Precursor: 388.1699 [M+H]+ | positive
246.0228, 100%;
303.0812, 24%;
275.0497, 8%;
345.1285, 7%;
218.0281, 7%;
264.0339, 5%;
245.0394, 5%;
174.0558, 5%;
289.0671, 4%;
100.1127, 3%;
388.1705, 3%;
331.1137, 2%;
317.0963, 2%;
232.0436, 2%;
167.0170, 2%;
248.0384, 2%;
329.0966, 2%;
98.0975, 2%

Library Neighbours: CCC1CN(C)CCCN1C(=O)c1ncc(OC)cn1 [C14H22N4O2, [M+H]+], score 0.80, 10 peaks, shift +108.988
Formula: C20H25N3O3S
Fragments: 303.0812 C15H15N2O3S+; 275.0497 C13H11N2O3S+; 246.0228 C12H8NO3S+
Smiles: CCCN1CCCN(C(=O)c2csc(-c3ccc4c(c3)OCCO4)n2)CC1
Instrument: Bruker timsTOF Pro 2
Collision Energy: 40 eV
Ccs: 187.3
